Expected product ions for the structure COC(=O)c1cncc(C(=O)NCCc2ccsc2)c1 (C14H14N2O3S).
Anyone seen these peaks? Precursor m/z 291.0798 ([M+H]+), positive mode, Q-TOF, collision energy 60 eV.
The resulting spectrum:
BIG PEAKS:
78.034 [C5H4N+] / 122.025 [C6H4NO2+] / 137.048 [C7H7NO2+]
MID-SIZE PEAKS:
67.055 / 76.019 [C5H2N+] / 77.003 / 77.039 / 79.042 [C5H5N+] / 80.049 [C5H6N+] / 94.029 [C5H4NO+] / 104.014 [C6H2NO+] / 106.030 [C6H4NO+] / 108.045 [C6H6NO+] / 111.027 [C6H7S+] / 133.040 [C7H5N2O+] / 136.040 [C7H6NO2+] / 166.051 [C8H8NO3+]
SMALL PEAKS:
105.046 [C6H5N2+] / 121.040 [C6H5N2O+] / 193.061 [C9H9N2O3+]
